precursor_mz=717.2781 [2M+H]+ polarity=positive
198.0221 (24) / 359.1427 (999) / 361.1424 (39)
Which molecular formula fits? C19H22N2O3S. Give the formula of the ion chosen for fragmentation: C38H45N4O6S2+. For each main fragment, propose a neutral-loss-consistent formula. 359.1427 C19H23N2O3S+. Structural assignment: CC1C(c2ccccc2)CCN1C(=O)c1ccc(NS(C)(=O)=O)cc1. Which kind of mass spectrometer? Bruker timsTOF Pro 2. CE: 40 eV. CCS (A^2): 267.3.
